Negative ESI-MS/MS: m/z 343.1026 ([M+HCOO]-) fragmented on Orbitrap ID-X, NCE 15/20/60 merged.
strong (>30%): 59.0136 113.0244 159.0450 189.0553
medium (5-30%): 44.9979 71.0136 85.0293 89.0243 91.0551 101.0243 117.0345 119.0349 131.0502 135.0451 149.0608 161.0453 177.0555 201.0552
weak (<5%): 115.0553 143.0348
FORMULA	C14H18O7
FRAGMENTS	189.0553 C11H9O3-, 159.0450 C10H7O2-, 117.0345 C8H5O-, 113.0244 C5H5O3-, 59.0136 C2H3O2-
SMILES	O=C(Cc1ccccc1)OC1C(O)OC(CO)C(O)C1O
